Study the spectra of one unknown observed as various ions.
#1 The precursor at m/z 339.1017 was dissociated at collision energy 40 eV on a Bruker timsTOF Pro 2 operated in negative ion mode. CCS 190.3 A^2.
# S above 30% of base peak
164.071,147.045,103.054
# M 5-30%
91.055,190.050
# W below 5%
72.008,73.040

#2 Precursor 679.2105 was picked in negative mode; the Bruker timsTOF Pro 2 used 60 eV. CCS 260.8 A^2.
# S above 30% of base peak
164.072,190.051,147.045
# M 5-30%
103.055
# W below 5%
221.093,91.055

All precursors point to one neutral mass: 340.1090 from 339.1017 as [M-H]-, 340.1089 from 679.2105 as [2M-H]-.
FORMULA: C15H20N2O5S
FRAGMENTS: from the [2M-H]- precursor, 221.093 C11H13N2O3-, 190.051 C10H8NO3-, 164.072 C9H10NO2-, 147.045 C9H7O2-, 103.055 C8H7-
SMILES: CN(C(=O)NC(Cc1ccccc1)C(=O)O)C1CCS(=O)(=O)C1
